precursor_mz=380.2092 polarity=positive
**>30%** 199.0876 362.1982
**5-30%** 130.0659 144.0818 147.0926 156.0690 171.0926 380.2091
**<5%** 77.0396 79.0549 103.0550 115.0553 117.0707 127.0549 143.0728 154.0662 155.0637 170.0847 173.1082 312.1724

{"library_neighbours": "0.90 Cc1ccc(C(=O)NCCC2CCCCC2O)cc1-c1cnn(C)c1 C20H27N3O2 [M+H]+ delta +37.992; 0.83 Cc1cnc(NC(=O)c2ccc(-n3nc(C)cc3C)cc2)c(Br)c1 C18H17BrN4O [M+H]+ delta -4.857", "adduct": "[M+H]+", "formula": "C21H25N5O2", "fragments": "362.1982 C21H24N5O+, 199.0876 C12H11N2O+, 171.0926 C11H11N2+", "smiles": "C1(O)CC(Cn2cccn2)CC1NC(=O)c1ccc(C)c(-c2cnn(C)c2)c1", "instrument": "Bruker timsTOF Pro 2", "collision_energy": "stepped 20/40/60 eV", "ccs": "201.1"}
